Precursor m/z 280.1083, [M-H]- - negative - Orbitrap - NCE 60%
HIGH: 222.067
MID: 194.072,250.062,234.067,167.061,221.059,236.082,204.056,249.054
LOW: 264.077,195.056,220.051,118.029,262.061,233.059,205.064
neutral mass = 281.1164
precursor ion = C16H14N3O2-
fragments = 264.077 C15H10N3O2-; 250.062 C14H8N3O2-; 249.054 C14H7N3O2-; 236.082 C14H10N3O-; 234.067 C14H8N3O-; 222.067 C13H8N3O-; 221.059 C13H7N3O-; 204.056 C13H6N3-
formula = C16H15N3O2
rdbe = 11
groups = methoxy; aniline nitrogen; benzene ring; pyrimidine
smiles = COc1cc2ncnc(Nc3ccccc3)c2cc1OC
name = 6,7-dimethoxy-N-phenylquinazolin-4-amine
